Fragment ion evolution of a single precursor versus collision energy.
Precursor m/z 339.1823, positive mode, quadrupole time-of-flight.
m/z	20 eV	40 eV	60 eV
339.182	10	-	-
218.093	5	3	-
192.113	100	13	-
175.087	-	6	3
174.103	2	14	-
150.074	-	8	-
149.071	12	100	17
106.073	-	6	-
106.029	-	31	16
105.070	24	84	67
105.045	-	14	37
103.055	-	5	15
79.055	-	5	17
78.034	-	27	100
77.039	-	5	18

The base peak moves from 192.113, C10H14N3O+, at the lowest energy to 78.034, C5H4N+, at the highest.
Which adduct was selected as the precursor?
[M+H]+
Main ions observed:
192.113 C10H14N3O+, 174.103 C10H12N3+, 149.071 C8H9N2O+, 106.029 C6H4NO+, 105.070 C8H9+, 105.045 C6H5N2+, 103.055 C8H7+, 79.055 C6H7+
Anyone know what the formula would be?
C19H22N4O2
Write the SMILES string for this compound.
Cc1ccccc1CNC(=O)N1CCN(C(=O)c2ccccn2)CC1
